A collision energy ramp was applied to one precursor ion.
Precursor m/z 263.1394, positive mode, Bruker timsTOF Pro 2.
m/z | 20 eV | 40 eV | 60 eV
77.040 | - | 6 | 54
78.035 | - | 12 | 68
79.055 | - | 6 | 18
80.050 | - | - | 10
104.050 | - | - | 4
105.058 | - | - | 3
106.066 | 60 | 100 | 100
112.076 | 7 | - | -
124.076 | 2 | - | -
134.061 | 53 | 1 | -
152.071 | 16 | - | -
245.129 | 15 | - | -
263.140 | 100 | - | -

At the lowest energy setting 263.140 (C14H19N2O3+) is the base peak; at the highest, 106.066 (C7H8N+) is.
{"adduct": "[M+H]+", "formula": "C14H18N2O3", "smiles": "CCc1cccnc1C(=O)N1CC(C)C(C(=O)O)C1"}
